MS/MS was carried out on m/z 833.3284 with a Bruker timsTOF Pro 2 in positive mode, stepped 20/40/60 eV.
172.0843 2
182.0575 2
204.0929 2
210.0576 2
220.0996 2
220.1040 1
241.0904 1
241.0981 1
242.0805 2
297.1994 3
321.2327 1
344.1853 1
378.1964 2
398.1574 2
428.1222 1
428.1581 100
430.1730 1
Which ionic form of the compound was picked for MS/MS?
[2M+Na]+
So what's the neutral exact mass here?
405.1689
Which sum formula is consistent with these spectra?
C23H23N3O4
Determine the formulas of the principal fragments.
428.1581 C23H23N3NaO4+
Tentative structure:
C1CCN(c2ccc(C(=O)NC(Cc3c[nH]c4ccccc34)C(=O)O)cc2)C(=O)C1
